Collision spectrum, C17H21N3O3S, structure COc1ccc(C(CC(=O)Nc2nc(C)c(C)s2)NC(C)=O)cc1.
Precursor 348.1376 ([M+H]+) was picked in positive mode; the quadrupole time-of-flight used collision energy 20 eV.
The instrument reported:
large [30-100%]: 155.028 [C6H7N2OS+] | medium [5-30%]: 129.048 [C5H9N2S+] 161.060 [C10H9O2+] 289.101 [C15H17N2O2S+] 348.137 [C17H22N3O3S+] | small [0-5%]: 178.087 [C10H12NO2+]
